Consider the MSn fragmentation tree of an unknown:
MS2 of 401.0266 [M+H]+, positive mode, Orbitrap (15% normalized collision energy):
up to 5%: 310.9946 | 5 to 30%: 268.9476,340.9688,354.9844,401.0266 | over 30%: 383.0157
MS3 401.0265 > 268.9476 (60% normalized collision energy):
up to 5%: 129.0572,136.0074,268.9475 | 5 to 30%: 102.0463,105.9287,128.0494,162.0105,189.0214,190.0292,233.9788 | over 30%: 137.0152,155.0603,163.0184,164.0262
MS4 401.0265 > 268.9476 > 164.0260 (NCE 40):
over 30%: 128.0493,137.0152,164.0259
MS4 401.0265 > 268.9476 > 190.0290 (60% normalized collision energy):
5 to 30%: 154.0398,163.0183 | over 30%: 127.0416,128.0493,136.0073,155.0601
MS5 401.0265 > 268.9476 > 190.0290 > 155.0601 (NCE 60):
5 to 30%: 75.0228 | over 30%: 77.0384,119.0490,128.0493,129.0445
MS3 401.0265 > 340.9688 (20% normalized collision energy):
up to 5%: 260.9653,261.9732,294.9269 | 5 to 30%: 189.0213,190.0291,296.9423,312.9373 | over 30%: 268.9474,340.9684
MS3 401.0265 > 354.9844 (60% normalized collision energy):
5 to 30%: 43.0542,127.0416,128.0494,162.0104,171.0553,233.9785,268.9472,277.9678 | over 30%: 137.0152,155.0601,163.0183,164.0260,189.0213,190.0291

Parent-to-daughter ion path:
C16H19BrClN2O3+ -(C6H12O3)-> C10H7BrClN2+
C16H19BrClN2O3+ -(C3H8O)-> C13H11BrClN2O2+
C16H19BrClN2O3+ -(C2H6O)-> C14H13BrClN2O2+
Formula:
C16H18BrClN2O3
What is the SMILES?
CCOC(=O)c1nc(Br)n(C(C)C)c1C(O)c1ccc(Cl)cc1
